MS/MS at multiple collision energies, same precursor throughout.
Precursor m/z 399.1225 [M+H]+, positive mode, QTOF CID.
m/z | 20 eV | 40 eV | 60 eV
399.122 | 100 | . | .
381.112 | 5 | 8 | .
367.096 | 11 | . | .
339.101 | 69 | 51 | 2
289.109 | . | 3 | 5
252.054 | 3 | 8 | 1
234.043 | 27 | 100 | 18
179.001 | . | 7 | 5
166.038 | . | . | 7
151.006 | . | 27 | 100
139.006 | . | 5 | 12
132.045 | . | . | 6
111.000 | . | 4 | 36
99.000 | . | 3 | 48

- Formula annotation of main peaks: 367.096 C19H16ClN4O2+, 339.101 C18H16ClN4O+, 234.043 C11H9ClN3O+, 111.000 C6H4Cl+
- What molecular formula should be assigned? C20H19ClN4O3
- Output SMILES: c1ccc(-n2nc(C(=O)Nc3cccc(CC(=O)OC)c3)nc2CC)c(Cl)c1
